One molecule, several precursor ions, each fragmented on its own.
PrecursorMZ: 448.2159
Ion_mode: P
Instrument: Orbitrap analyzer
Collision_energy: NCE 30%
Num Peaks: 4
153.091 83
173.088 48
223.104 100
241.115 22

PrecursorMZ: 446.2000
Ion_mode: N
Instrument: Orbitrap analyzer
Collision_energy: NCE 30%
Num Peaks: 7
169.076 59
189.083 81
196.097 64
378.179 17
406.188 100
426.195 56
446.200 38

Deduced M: 447.2086 from 448.2159 as [M+H]+; 447.2073 from 446.2000 as [M-H]-.
FORMULA	C22H27F2N5O3
FRAGMENTS	from the [M-H]- precursor, 426.195 C22H25FN5O3-; 406.188 C22H24N5O3-; 196.097 C10H14NO3-
SMILES	CC(F)(F)c1ccc(Cn2cc(CCNC(=O)C34CCC(C(=O)O)(CC3)CC4)nn2)nc1
